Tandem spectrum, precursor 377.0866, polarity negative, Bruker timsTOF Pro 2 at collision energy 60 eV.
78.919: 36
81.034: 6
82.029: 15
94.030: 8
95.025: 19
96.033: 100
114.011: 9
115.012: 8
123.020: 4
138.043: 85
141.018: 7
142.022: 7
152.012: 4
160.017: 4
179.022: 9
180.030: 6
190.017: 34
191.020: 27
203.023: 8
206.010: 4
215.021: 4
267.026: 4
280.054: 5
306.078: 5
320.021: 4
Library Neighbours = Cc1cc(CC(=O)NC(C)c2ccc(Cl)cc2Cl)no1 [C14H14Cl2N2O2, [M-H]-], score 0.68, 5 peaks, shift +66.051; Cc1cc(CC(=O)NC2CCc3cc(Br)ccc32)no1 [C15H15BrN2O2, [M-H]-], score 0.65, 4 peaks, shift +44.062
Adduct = [M-H]-
Neutral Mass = 378.0943
Formula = C18H23BrN2O2
Fragments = 138.043 C6H6N2O2-, 123.020 C5H3N2O2-, 96.033 C4H4N2O-, 95.025 C4H3N2O-, 94.030 C5H4NO-, 82.029 C4H4NO-, 81.034 C5H5O-, 78.919 Br-
Groups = amide, benzene ring, aryl bromide
Smiles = C(C)(C)CC(C)(NC(=O)Cc1cc(C)on1)c1cccc(Br)c1
